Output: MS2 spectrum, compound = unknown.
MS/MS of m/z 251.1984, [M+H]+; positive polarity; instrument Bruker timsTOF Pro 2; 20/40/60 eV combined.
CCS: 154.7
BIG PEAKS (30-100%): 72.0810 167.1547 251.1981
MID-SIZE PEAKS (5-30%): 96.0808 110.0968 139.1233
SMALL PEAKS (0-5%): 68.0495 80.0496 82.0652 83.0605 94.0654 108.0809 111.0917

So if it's [M+H]+, the molecule itself is 251.1984 - 1.0073 = 250.1911 Da.
For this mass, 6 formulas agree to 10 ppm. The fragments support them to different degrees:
C12H22N6 +2.1 ppm, 100%
C11H27ClN4 -5.2 ppm, 24%
C11H26N2O4 +7.5 ppm, 24%
Final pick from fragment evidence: C12H22N6, at +2.1 ppm, RDBE 5.
Product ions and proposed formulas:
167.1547 C10H19N2+, loss of C2H4N4
139.1233 C8H15N2+, loss of C4H8N4
110.0968 C7H12N+, loss of C5H11N5
108.0809 C7H10N+, loss of C5H13N5
96.0808 C6H10N+, loss of C6H13N5
82.0652 C5H8N+, loss of C7H15N5
72.0810 C4H10N+, loss of C8H13N5
Fragments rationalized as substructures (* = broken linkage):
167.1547 *C(C)N1C2CCC1CN(C)CC2
139.1233 *N1C2CCC1CN(C)CC2
72.0810 *CCN(C)C*
All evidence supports C12H22N6 with the connectivity n1nc(C(C)N2C3CCC2CN(C)CC3)n(C)n1.
